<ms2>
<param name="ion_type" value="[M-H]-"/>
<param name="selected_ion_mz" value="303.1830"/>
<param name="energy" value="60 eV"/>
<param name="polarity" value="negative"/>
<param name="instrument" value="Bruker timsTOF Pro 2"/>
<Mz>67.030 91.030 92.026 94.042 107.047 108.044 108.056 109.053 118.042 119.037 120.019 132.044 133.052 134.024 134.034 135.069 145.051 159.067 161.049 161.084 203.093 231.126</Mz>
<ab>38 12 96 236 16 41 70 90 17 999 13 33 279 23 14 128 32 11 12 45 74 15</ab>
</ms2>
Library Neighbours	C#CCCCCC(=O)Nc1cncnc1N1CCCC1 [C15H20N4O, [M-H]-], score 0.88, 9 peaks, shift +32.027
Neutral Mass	304.1899
Formula	C16H24N4O2
Groups	amide; pyrrolidine; pyrimidine
Smiles	O=C(CCC1CCCOC1)Nc1cncnc1N1CCCC1
